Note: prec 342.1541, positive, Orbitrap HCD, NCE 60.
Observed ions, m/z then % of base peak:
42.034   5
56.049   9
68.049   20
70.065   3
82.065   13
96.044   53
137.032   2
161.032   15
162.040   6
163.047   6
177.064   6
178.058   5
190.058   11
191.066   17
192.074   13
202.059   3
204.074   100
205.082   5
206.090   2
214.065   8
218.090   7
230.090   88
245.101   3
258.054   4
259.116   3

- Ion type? [M+H]+
- neutral_monoisotopic_mass: 341.1463
- Formulas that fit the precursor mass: C10H24FN7OS2 (+0.1 ppm), C15H18F3N5O (+1.4 ppm), C11H20N9O2P (-2.7 ppm), C14H23ClF3N3O (-4.0 ppm); 21 CHNOPSFCl formulas within 5 ppm
- Neutral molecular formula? C15H18F3N5O
- Formula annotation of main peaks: 230.090 C10H11F3N3+; 204.074 C8H9F3N3+; 96.044 C5H6NO+
- Resolved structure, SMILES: Cc1cc(CN2CCN(c3cc(C(F)(F)F)nc(C)n3)CC2)on1
